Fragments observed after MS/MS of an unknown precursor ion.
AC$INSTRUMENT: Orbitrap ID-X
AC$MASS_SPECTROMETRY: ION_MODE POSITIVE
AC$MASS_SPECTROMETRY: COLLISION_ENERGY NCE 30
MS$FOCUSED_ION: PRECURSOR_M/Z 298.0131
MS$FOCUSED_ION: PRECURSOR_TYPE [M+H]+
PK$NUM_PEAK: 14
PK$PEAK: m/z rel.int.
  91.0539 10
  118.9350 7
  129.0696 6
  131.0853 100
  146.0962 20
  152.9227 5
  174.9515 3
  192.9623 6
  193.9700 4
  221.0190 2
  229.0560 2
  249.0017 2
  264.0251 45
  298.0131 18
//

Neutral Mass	297.0049
Precursor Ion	C13H13ClNOS2+
Formula	C13H12ClNOS2
Rdbe	8
Groups	aniline nitrogen, benzene ring, aryl chloride
Smiles	CC1c2ccccc2CCN1c1ssc(=O)c1Cl
